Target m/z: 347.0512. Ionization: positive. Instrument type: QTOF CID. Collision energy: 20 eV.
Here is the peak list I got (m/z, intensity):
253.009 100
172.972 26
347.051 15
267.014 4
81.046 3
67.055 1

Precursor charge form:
[M+H]+
neutral_monoisotopic_mass:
346.0429
Give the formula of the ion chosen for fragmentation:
C15H16BrN4O+
Annotate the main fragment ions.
267.014 C11H12BrN2O+, 253.009 C9H10BrN4+, 172.972 C5H6BrN2+
What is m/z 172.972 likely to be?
C5H6BrN2+
What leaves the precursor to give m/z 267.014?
C4H4N2
What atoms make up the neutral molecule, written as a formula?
C15H15BrN4O
Double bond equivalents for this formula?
10
Functional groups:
amide; pyridine; imidazole; aryl bromide
Top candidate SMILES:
O=C(C1CC=CC1)N(Cc1ncc[nH]1)c1cncc(Br)c1
